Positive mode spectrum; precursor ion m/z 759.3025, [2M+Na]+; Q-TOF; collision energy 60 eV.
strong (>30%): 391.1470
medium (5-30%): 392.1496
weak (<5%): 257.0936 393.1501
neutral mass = 368.1570
formula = C18H25FN2O3S
groups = amide; sulfonamide; benzene ring; pyrrolidine; aryl fluoride
smiles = CCCCS(=O)(=O)N1CCCC1C(=O)NC1CCc2cc(F)ccc21
name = 1-(butane-1-sulfonyl)-N-(5-fluoro-2,3-dihydro-1H-inden-1-yl)pyrrolidine-2-carboxamide
